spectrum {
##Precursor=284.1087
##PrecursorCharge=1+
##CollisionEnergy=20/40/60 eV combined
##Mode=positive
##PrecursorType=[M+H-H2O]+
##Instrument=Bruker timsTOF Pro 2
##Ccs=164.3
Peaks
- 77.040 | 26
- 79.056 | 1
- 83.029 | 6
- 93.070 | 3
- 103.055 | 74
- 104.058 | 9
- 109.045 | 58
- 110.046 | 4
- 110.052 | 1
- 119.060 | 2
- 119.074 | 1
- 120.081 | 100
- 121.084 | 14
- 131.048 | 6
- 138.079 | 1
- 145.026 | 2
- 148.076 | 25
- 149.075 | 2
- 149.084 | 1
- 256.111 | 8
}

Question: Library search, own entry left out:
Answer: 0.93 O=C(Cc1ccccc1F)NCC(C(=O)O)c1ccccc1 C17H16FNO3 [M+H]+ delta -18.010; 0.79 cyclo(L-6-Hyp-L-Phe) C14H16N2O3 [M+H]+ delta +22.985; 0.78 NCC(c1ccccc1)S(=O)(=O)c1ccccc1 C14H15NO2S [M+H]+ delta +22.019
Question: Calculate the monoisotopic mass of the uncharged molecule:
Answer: 301.1114
Question: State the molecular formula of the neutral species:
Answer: C17H16FNO3
Question: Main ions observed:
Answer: 256.111 C16H15FNO+, 148.076 C9H10NO+, 120.081 C8H10N+, 109.045 C7H6F+, 103.055 C8H7+
Question: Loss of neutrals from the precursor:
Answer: CO (carbon monoxide) to 256.111
Question: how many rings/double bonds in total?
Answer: 10
Question: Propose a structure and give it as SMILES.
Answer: O=C(Cc1ccc(F)cc1)NCC(C(=O)O)c1ccccc1
Question: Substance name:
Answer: 3-[2-(4-fluorophenyl)acetamido]-2-phenylpropanoic acid
